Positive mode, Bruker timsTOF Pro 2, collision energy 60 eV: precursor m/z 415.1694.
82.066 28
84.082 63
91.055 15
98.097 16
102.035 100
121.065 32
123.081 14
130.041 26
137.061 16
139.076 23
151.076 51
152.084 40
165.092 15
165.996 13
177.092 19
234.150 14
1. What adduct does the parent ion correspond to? [M+H]+
2. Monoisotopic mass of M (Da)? 414.1613
3. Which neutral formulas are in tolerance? C22H26N2O4S (+1.9 ppm), C13H27ClF4N4O4 (-8.6 ppm), C25H28ClFS (+8.9 ppm); 155 CHNOPSFCl formulas within 10 ppm
4. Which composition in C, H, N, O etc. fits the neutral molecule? C22H26N2O4S
5. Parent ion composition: C22H27N2O4S+
6. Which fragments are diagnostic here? 91.055 = benzyl/tropylium; 84.082 = tetrahydropyridinium (piperidine type)
7. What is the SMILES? COc1cc(CCC2CCN(S(=O)(=O)c3ccc(C#N)cc3)CC2)cc(OC)c1
8. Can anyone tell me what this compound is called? 4-({4-[2-(3,5-dimethoxyphenyl)ethyl]piperidin-1-yl}sulfonyl)benzonitrile
